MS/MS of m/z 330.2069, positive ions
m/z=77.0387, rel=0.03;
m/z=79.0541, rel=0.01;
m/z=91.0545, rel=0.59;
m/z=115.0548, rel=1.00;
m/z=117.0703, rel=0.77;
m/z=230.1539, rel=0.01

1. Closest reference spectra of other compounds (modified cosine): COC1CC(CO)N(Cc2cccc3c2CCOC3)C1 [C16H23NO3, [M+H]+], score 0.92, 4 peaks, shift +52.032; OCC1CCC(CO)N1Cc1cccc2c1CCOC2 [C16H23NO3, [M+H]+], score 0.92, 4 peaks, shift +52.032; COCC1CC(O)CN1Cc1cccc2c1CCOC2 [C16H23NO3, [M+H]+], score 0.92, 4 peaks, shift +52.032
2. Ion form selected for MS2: [M+H]+
3. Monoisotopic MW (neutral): 329.1991
4. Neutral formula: C20H27NO3
5. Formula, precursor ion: C20H28NO3+
6. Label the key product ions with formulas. 117.0703 C9H9+; 115.0548 C9H7+; 91.0545 C7H7+; 77.0387 C6H5+
7. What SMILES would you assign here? N1(C(=O)C2(c3ccccc3)CC2)CCC2(CC1)C(O)CC2OCC
8. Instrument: Bruker timsTOF Pro 2
9. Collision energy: 60 eV
10. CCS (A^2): 179.0
